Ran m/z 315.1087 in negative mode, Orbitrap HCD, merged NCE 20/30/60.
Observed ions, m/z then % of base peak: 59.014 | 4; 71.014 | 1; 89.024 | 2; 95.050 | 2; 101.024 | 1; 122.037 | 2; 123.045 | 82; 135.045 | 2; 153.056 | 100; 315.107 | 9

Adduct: [M-H]-
Formula: C14H20O8
Class: Organic oxygen compounds > Organooxygen compounds > Carbohydrates and carbohydrate conjugates
Smiles: OCCc1ccc(OC2OC(CO)C(O)C(O)C2O)c(O)c1
Name: 2-Hydroxy-4-(2-hydroxyethyl)phenyl-beta-D-glucopyranoside
Reported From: Olea europaea
